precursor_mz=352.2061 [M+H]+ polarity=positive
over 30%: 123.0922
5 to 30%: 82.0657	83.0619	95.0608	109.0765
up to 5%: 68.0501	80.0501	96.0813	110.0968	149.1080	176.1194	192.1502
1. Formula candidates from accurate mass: C18H29N3O2S (+2.2 ppm), C10H25F4N7O2 (-5.0 ppm), C20H30ClNO2 (+6.6 ppm); 32 CHNOPSFCl formulas within 10 ppm
2. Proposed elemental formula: C18H29N3O2S
3. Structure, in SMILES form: Cn1nccc1C1CC2CCC(C1)N2S(=O)(=O)CCC1CCCC1
4. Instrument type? Bruker timsTOF Pro 2
5. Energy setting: 60 eV
6. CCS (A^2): 192.4
